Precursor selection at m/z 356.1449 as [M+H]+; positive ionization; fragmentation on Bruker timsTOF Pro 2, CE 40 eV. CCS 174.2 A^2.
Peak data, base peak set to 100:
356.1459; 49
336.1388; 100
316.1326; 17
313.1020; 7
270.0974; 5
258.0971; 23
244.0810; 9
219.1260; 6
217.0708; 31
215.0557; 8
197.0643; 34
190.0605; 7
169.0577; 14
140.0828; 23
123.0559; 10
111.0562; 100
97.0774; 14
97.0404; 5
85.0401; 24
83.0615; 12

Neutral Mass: 355.1368
Precursor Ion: C14H17F3N7O+
Fragments: 336.1388 C14H16F2N7O+; 217.0708 C8H8F3N4+; 140.0828 C6H10N3O+; 111.0562 C5H7N2O+; 85.0401 C3H5N2O+
Neutral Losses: FH (hydrogen fluoride) to 336.1388
Formula: C14H16F3N7O
Rdbe: 9
Groups: urea; piperazine; trifluoromethyl
Smiles: Cc1c(N2CCN3C(=O)NCC3C2)nn2c(C(F)(F)F)nnc2c1C
Name: 7-[7,8-dimethyl-3-(trifluoromethyl)-[1,2,4]triazolo[4,3-b]pyridazin-6-yl]-octahydroimidazo[1,5-a]pyrazin-3-one
